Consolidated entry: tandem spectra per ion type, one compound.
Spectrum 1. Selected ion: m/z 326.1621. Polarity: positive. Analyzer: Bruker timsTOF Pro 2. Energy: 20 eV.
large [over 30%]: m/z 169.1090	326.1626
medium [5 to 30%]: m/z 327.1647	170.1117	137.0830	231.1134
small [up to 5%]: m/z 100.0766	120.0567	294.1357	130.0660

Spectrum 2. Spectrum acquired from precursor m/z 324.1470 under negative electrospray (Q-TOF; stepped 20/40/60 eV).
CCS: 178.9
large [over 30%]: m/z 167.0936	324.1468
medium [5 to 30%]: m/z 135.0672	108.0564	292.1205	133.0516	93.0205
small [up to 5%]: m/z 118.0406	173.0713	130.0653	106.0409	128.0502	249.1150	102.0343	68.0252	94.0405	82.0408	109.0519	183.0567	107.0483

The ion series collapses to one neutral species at 325.1548 from 326.1621 as [M+H]+; 325.1543 from 324.1470 as [M-H]-.
Question: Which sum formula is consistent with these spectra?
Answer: C17H19N5O2
Question: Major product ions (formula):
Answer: from the [M+H]+ precursor, 231.1134 C13H15N2O2+, 169.1090 C7H13N4O+, 137.0830 C6H9N4+
Question: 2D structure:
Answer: c1(C2CC(OC)CN2C(=O)CCc2ccc(C#N)cc2)ncn[nH]1
